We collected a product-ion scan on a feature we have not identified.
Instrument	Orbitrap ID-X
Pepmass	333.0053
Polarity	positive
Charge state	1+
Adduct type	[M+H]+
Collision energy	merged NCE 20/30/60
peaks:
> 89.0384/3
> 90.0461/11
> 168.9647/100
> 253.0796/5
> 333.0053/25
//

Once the [M+H]+ adduct is accounted for, M = 333.0053 - 1.0073 = 331.9980 Da.
Elemental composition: C15H13BrN2S, -0.8 ppm, RDBE 10.
Reading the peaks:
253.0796 C15H13N2S+, loss of hydrogen bromide (BrH)
168.9647 C7H6Br+, loss of C8H8N2S
90.0461 C7H6+, loss of C8H8BrN2S
Give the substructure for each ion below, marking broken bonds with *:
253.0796 *c1ccc(CSc2nc3ccc(C)cc3[nH]2)cc1
168.9647 *Cc1ccc(Br)cc1
90.0461 *Cc1ccc(*)cc1
Solution: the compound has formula C15H13BrN2S and SMILES Cc1ccc2nc(SCc3ccc(Br)cc3)[nH]c2c1.
